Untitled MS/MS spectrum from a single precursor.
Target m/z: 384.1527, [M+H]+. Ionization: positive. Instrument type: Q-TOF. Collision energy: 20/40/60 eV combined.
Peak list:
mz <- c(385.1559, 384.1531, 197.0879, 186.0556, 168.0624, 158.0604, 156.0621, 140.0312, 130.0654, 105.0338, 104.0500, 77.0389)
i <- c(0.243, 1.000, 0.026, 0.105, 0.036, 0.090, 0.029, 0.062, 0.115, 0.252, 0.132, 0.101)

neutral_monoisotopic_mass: 383.1445
PRECURSOR_FORMULA: C21H20F2N3O2+
Main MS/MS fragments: 186.0556 C11H8NO2+, 130.0654 C9H8N+, 104.0500 C7H6N+
Assign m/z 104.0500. C7H6N+
For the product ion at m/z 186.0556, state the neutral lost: C10H12F2N2
Key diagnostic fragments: 77.0389 = phenyl
Molecular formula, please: C21H19F2N3O2
rdbe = 13
Substructures: amide; aniline nitrogen; benzene ring; piperazine; aryl fluoride
Annotation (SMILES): Cc1nc(-c2ccccc2)oc1C(=O)N1CCN(c2cc(F)ccc2F)CC1
